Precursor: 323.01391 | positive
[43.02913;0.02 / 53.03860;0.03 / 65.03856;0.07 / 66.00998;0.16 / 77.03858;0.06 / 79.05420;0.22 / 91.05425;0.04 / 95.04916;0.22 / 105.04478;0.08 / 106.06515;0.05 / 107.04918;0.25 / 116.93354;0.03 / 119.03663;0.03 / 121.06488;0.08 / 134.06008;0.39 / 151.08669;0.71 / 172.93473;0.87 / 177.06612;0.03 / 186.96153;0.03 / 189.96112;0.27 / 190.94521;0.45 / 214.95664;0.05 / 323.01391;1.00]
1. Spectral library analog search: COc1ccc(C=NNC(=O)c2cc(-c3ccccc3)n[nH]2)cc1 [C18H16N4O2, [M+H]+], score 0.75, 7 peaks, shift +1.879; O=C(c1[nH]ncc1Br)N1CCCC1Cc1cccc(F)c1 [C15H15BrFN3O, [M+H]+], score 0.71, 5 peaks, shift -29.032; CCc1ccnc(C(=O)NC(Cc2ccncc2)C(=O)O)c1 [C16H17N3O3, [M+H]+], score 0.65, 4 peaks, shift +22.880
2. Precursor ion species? [M+H]+
3. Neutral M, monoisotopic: 322.0065
4. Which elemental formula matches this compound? C12H11BrN4O2
5. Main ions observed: 189.96112 C4H5BrN3O+, 172.93473 C4H2BrN2O+, 151.08669 C8H11N2O+, 134.06008 C8H8NO+, 107.04918 C7H7O+, 105.04478 C6H5N2+, 95.04916 C6H7O+, 79.05420 C6H7+
6. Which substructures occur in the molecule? amide, methoxy, benzene ring, pyrazole, aryl bromide
7. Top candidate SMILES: COc1ccccc1C=NNC(=O)c1[nH]ncc1Br
8. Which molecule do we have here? 4-bromo-N'-(2-methoxybenzylidene)-1H-pyrazole-5-carbohydrazide
9. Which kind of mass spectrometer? Orbitrap ID-X
10. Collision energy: stepped or merged NCE 20/30/60
